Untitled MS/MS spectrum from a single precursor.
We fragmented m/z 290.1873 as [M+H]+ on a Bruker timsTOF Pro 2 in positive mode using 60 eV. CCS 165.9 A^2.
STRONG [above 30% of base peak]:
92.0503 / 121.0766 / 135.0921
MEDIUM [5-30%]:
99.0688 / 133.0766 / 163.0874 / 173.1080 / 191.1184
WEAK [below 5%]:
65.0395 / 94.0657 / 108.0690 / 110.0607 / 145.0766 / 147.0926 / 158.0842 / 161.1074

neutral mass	289.1790
precursor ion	C16H24N3O2+
fragments	191.1184 C11H15N2O+, 173.1080 C11H13N2+, 163.0874 C9H11N2O+, 135.0921 C8H11N2+, 133.0766 C8H9N2+, 121.0766 C7H9N2+, 99.0688 C5H9NO+, 92.0503 C6H6N+
formula	C16H23N3O2
rdbe	7
groups	amide; alcohol; aniline nitrogen; pyridine; piperidine; pyrrolidine
smiles	Cc1cccc(N2CCCC(O)(C(=O)N3CCCC3)C2)n1
